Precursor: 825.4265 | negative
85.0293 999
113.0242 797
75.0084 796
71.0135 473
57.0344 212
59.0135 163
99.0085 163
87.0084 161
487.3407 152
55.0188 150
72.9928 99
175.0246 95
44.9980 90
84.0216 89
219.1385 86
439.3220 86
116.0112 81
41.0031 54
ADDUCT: [M-H]-
NEUTRAL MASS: 826.4351
FORMULA: C42H66O16
RDBE: 10
GROUPS: carboxylic acid, ester, alcohol, glycoside
SMILES: CC1(C)CCC2(C(=O)OC3OC(CO)C(O)C(O)C3O)CCC3(C)C(=CCC4C5(C)CCC(OC6OC(C(=O)O)C(O)C(O)C6O)C(CO)(CO)C5CCC43C)C2C1
INSTRUMENT: Orbitrap ID-X, MSn scans merged into one pseudo-MS2
COLLISION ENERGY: NCE 20/40/45/60 merged
